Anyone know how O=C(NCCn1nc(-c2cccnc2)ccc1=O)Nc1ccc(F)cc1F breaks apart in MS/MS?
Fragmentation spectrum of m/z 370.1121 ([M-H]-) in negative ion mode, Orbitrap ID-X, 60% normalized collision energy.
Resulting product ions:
strong (>30%): 41.998 [CNO-] 128.031 [C6H4F2N-] 172.051 [C9H6N3O-]
medium (5-30%): 41.003 [C2HO-] 108.025 [C6H3FN-]
